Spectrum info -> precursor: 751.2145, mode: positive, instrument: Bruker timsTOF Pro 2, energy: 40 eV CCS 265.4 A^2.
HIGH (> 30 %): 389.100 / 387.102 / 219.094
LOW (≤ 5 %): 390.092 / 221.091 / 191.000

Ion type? [2M+Na]+. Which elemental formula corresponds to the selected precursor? C34H42Cl2N8NaO2S2+. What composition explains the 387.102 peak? C17H21ClN4NaOS+. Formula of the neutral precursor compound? C17H21ClN4OS. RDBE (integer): 9. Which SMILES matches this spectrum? c1(Cl)ccc(CNC(=O)N2CCCC(c3nc(CC)cs3)C2)nc1.
